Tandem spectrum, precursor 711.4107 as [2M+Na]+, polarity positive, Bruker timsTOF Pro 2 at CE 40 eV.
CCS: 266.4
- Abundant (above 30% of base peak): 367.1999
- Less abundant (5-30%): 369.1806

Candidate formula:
C20H28N2O3
Report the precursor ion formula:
C40H56N4NaO6+
Output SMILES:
CC(C)(C)C(=O)N1CCCC(C(=O)NC2CCc3c(O)cccc32)C1
